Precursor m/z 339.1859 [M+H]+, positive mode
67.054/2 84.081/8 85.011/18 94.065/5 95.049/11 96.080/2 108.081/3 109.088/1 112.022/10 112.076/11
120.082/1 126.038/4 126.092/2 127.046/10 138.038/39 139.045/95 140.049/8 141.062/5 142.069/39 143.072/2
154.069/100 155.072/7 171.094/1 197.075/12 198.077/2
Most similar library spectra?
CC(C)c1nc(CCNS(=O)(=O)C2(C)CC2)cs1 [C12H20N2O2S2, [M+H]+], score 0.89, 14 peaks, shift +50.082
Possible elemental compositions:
C15H31ClN2O2S (-2.5 ppm), C16H26N4O2S (+2.9 ppm), C19H28FO2P (-7.3 ppm); 35 CHNOPSFCl formulas within 10 ppm
Predicted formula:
C16H26N4O2S
Proposed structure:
CNC(=O)C1CCCC1NC(=O)NCCc1csc(C(C)C)n1
Assigned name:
N-methyl-2-[({2-[2-(propan-2-yl)-1,3-thiazol-4-yl]ethyl}carbamoyl)amino]cyclopentane-1-carboxamide
MS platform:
Bruker timsTOF Pro 2
CE:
60 eV
CCS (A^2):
183.5
